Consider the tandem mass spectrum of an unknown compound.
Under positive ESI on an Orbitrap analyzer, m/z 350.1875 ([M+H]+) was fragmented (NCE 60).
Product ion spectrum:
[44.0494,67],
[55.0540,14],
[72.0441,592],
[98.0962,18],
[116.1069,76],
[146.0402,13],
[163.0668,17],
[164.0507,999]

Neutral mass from [M+H]+: 350.1875 - 1.0073 = 349.1802 Da.
How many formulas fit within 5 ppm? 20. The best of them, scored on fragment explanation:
C18H24FN3O3 +0.2 ppm, 100%
C9H26F2N7O3P -0.2 ppm, 100%
C19H28NO3P -1.3 ppm, 44%
C20H28ClNO2 -1.8 ppm, 43%
C21H23N3O2 +3.4 ppm, 43%
Fragment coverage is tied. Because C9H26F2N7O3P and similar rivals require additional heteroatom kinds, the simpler C18H24FN3O3 is chosen (+0.2 ppm; RDBE 8).
Sub-formulas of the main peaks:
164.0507 C9H7FNO+, loss of C9H18N2O2
116.1069 C6H14NO+, loss of C12H11FN2O2
72.0441 C3H6NO+, loss of C15H19FN2O2
44.0494 C2H6N+, loss of C16H19FN2O3
Fragment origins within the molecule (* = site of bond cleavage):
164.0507 *C1CC(=O)Nc2cc(F)ccc21
116.1069 *N1CCOC(C)(C)C1
72.0441 *CCNC(*)=O
Our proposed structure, CC1(C)CN(CCNC(=O)C2CC(=O)Nc3cc(F)ccc32)CCO1, matches the formula C18H24FN3O3.
